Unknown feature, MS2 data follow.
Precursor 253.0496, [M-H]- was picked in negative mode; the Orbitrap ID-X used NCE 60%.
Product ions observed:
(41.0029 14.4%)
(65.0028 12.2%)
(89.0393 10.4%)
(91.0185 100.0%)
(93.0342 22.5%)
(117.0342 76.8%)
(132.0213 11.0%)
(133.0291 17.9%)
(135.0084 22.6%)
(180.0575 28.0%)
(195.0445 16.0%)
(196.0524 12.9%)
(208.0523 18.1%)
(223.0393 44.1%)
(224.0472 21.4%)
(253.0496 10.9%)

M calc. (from [M-H]-): 253.0496 + 1.0073 = 254.0569 Da
16 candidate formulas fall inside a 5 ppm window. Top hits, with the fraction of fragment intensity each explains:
C13H12F2OS -3.2 ppm, 82%
C15H10O4 -4.1 ppm, 100%
C6H12FN4O4P -4.5 ppm, 100%
Tied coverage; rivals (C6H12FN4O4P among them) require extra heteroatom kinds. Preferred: C15H10O4, -4.1 ppm, RDBE 11.
Fragment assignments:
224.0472 C14H8O3-, loss of CHO
223.0393 C14H7O3-, loss of formaldehyde (CH2O)
180.0575 C13H8O-, loss of C2HO3
135.0084 C7H3O3-, loss of C8H6O
117.0342 C8H5O-, loss of C7H4O3
93.0342 C6H5O-, loss of C9H4O3
91.0185 C6H3O-, loss of C9H6O3
Interpreted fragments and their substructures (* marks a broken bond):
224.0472 *C(=Cc1ccc(O)cc1)Oc1cc(O)ccc1*
223.0393 *C(=Cc1ccc(O)cc1)Oc1cc(O)ccc1*
135.0084 *Oc1cc(O)ccc1C(*)=O
117.0342 *C(*)=Cc1ccc(O)cc1
npclassifier: Shikimates and Phenylpropanoids; Flavonoids
The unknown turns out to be Hispidol; its formula is C15H10O4 and its SMILES is O=C1C(=Cc2ccc(O)cc2)Oc2cc(O)ccc21.
Stereochemical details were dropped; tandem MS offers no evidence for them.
